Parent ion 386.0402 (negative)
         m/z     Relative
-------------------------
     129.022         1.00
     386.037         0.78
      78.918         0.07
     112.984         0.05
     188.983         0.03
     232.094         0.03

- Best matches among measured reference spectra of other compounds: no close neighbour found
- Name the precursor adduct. [M-H]-
- Monoisotopic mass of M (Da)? 387.0462
- Formula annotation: C14H19BrClN5O
- List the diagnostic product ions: 78.918 = bromide
- how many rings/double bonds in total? 7
- Detected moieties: amide, pyrazole, aryl chloride, aryl bromide
- Write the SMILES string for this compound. Cc1nn(CCNC(=O)Cn2nc(C)c(Br)c2C)c(C)c1Cl
- Instrument: Bruker timsTOF Pro 2
- Collision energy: 20 eV
- Collision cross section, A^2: 185.4
